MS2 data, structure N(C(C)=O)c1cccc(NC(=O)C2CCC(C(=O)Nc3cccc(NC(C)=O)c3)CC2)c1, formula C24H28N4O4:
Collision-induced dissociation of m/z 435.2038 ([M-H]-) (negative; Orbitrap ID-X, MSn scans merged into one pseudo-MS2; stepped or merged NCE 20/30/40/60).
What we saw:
66.0346, 0.070 <C4H4N->
107.0610, 0.505 <C6H7N2->
133.0403, 0.122 <C7H5N2O->
149.0713, 0.481 <C8H9N2O->
175.0505, 0.169 <C9H7N2O2->
243.1128, 0.072 <C14H15N2O2->
285.1232, 1.000 <C16H17N2O3->
435.2032, 0.059 <C24H27N4O4->
